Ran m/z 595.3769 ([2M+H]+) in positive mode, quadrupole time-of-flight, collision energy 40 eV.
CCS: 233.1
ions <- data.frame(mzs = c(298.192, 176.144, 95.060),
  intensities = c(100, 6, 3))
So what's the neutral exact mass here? 297.1841. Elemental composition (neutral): C18H23N3O. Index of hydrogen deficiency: 9. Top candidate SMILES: Cc1cc(CC(=O)N2CCCC2CCc2ccccc2)n[nH]1.
